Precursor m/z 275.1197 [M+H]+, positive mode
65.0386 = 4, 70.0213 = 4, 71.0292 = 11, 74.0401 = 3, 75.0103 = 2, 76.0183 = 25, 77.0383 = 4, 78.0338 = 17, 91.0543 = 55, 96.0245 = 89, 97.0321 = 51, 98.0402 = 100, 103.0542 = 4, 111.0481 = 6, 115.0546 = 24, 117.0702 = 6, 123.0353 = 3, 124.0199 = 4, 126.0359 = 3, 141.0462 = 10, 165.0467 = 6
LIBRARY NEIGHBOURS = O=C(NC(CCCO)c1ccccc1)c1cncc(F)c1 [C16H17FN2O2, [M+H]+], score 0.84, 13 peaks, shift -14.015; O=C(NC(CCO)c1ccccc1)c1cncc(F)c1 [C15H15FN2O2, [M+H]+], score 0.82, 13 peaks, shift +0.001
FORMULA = C15H15FN2O2
FRAGMENTS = 98.0402 C5H5FN+; 97.0321 C5H4FN+; 96.0245 C5H3FN+; 91.0543 C7H7+; 76.0183 C5H2N+
DIAGNOSTIC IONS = 91.0543 = benzyl/tropylium, 77.0383 = phenyl
SMILES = O=C(NC(CO)Cc1ccccc1)c1cncc(F)c1
INSTRUMENT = Bruker timsTOF Pro 2
COLLISION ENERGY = 60 eV
CCS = 165.3
